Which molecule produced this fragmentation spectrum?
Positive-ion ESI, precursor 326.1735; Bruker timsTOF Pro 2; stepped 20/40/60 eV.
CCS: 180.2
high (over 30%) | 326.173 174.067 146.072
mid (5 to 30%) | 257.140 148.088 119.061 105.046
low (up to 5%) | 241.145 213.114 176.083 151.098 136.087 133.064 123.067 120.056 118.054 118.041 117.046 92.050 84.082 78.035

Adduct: [M+H]+
Fragments: 174.067 C9H8N3O+, 148.088 C8H10N3+, 146.072 C8H8N3+, 119.061 C7H7N2+, 105.046 C6H5N2+
Formula: C16H19N7O
Groups: amide, pyridine, piperidine, pyrazole
Smiles: Cc1cc(C(=O)N2CCCCC2c2nc[nH]n2)c2cnn(C)c2n1
